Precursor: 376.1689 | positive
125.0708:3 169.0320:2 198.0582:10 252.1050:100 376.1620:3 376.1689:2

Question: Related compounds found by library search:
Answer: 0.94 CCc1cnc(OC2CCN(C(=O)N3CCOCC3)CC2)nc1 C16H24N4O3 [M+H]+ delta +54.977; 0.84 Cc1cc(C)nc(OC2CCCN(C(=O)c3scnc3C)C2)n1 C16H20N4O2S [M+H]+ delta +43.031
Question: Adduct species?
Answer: [M+H]+
Question: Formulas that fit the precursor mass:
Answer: C19H25N3O3S (-0.1 ppm), C14H28F2NO6P (-1.6 ppm), C11H29N5O5S2 (+1.6 ppm), C13H31Cl2N5OS (-2.7 ppm); 43 CHNOPSFCl formulas within 5 ppm
Question: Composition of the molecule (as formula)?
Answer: C19H25N3O3S
Question: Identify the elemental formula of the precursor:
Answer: C19H26N3O3S+
Question: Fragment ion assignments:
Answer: 252.1050 C13H18NO2S+; 198.0582 C9H12NO2S+
Question: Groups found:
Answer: sulfonamide; benzene ring; piperidine; pyrimidine
Question: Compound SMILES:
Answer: Cc1ccc(C)c(S(=O)(=O)N2CCCC(Oc3cc(C)nc(C)n3)C2)c1
Question: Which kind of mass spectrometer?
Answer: Orbitrap ID-X
Question: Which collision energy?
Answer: NCE 20
